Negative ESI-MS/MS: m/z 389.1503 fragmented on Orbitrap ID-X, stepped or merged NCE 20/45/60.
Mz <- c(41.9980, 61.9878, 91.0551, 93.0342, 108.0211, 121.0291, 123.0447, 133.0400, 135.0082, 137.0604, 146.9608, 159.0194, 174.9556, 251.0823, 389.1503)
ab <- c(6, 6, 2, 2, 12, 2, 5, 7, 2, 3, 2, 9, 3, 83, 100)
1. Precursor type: [M-H]-
2. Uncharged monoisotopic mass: 390.1580
3. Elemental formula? C23H22N2O4
4. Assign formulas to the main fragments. 251.0823 C15H11N2O2-; 159.0194 C8H3N2O2-; 133.0400 C7H5N2O-; 123.0447 C7H7O2-; 41.9980 CNO-
5. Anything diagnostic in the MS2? 41.9980 = cyanate
6. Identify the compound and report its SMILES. COc1cccc(OC)c1C(=O)Nc1cccc(NC(=O)c2ccccc2C)c1
7. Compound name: 2,6-dimethoxy-N-{3-[(2-methylbenzoyl)amino]phenyl}benzamide
